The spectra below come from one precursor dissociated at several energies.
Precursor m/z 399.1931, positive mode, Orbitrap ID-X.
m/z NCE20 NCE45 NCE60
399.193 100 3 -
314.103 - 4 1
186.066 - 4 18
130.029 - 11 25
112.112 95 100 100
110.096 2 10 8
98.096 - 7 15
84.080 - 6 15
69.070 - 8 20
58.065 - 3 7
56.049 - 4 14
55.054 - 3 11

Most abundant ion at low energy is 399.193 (C23H23N6O+); at high energy it is 112.112 (C7H14N+).
Selected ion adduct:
[M+H]+
Which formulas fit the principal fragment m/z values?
130.029 C8H4NO+; 112.112 C7H14N+; 98.096 C6H12N+; 84.080 C5H10N+; 69.070 C5H9+; 56.049 C3H6N+; 55.054 C4H7+
Elemental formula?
C23H22N6O
Structure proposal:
N#Cc1ccc(-c2nc(-c3ccc4c(c3)ncn4CCN3CCCCC3)no2)cc1
What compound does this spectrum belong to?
4-(3-{1-[2-(PIPERIDIN-1-YL)ETHYL]-1H-1,3-BENZODIAZOL-5-YL}-1,2,4-OXADIAZOL-5-YL)BENZONITRILE
